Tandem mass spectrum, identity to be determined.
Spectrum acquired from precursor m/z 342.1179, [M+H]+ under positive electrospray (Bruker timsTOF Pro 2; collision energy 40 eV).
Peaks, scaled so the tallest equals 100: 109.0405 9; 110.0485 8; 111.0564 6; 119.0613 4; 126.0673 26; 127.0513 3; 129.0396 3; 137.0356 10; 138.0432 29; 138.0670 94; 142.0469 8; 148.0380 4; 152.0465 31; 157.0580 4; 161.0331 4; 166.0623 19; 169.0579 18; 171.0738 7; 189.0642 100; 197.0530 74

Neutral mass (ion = [M+H]+): 342.1179 - 1.0073 = 341.1106 Da.
Formula: C14H14F3N5O2, +1.9 ppm, RDBE 9 (one of 67 candidates at 10 ppm).
Formulas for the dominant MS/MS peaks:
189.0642 C8H8F3N2+, loss of C6H7N3O2
166.0623 C7H8N3O2+, loss of C7H7F3N2
161.0331 C6H4F3N2+, loss of C8H11N3O2
152.0465 C6H6N3O2+, loss of C8H9F3N2
137.0356 C6H5N2O2+, loss of C8H10F3N3
Cleavage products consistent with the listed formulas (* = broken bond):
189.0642 *Cn1nc(C(F)(F)F)c2c1CCC2
166.0623 *CC(=O)Nc1ccc(=O)n(C)n1
152.0465 *C(=O)Nc1ccc(=O)n(C)n1
In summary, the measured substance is Cn1nc(NC(=O)Cn2nc(C(F)(F)F)c3c2CCC3)ccc1=O, of composition C14H14F3N5O2.
